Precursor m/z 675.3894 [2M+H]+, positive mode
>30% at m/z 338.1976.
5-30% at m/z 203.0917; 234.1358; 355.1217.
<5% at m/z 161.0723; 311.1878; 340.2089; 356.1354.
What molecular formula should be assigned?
C19H23N5O
Which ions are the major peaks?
338.1976 C19H24N5O+, 234.1358 C11H16N5O+, 203.0917 C10H11N4O+
Functional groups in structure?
amide; benzene ring; pyrazole
Identify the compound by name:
1-ethyl-N,1'-dimethyl-N-(1-phenylethyl)-1H,1'H-[3,4'-bipyrazole]-4-carboxamide
Which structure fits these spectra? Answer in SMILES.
CCn1cc(C(=O)N(C)C(C)c2ccccc2)c(-c2cnn(C)c2)n1
Instrument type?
Bruker timsTOF Pro 2
CE:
20/40/60 eV combined
Collision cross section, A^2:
256.7
